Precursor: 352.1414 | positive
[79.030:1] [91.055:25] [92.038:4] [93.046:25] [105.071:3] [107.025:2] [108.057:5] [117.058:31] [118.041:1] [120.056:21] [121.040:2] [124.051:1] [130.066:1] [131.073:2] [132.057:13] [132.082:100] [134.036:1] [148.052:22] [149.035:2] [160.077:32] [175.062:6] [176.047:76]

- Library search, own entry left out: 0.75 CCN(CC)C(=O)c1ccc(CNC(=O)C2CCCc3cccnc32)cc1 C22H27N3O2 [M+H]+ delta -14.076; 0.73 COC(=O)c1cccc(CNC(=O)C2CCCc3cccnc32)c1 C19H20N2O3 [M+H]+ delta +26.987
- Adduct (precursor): [M+H]+
- Possible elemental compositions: C13H20F3N5OS (+0.2 ppm), C10H19ClFN9O2 (+2.0 ppm), C18H17N5O3 (+2.8 ppm); 64 CHNOPSFCl formulas within 10 ppm
- Formula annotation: C18H17N5O3
- Annotate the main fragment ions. 176.047 C8H6N3O2+, 160.077 C10H10NO+, 132.082 C9H10N+, 117.058 C8H7N+, 91.055 C7H7+
- Structure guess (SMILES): Cn1ncc2c(O)c(C(=O)NCCN3C(=O)Cc4ccccc43)cnc21
- MS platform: Bruker timsTOF Pro 2
- Energy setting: 60 eV
- CCS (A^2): 185.8
